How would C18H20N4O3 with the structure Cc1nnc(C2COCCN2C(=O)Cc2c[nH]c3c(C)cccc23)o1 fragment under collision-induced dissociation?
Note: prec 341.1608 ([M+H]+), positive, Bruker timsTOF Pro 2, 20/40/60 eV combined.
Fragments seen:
strong (>30%): 144.082
medium (5-30%): 86.060 170.093 143.073
weak (<5%): 85.040 172.076 115.055
